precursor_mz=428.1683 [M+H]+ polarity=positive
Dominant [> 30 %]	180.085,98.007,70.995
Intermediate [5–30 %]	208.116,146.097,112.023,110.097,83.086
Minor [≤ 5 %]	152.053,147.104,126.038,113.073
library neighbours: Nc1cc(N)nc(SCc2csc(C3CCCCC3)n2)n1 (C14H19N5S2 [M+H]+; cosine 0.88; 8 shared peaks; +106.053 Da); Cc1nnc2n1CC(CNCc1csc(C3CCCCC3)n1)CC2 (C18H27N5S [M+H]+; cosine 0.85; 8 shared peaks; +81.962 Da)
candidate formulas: C11H22F5N7O5 (+1.8 ppm), C19H29N3O4S2 (+2.5 ppm), C13H23F2N7O7 (-3.9 ppm), C12H29F3N5O4PS (-4.6 ppm); 155 CHNOPSFCl formulas within 10 ppm
formula: C19H29N3O4S2
fragments: 180.085 C10H14NS+, 152.053 C8H10NS+, 126.038 C6H8NS+, 112.023 C5H6NS+, 110.097 C7H12N+, 98.007 C4H4NS+, 83.086 C6H11+
smiles: C(c1csc(C2CCCCC2)n1)S(=O)(=O)C(C)C(=O)N1CCN(C(C)=O)CC1
instrument: Bruker timsTOF Pro 2
collision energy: 60 eV
ccs: 192.9
